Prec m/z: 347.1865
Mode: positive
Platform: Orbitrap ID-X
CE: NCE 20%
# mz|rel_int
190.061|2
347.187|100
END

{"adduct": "[M+H]+", "candidate_formulas": "C13H23F5N4O (+0.1 ppm), C21H22N4O (-0.4 ppm), C11H20F2N10O (+0.8 ppm), C13H24ClFN8 (-1.2 ppm), C15H27ClF4N2 (-1.9 ppm); 23 CHNOPSFCl formulas within 5 ppm", "formula": "C21H22N4O"}
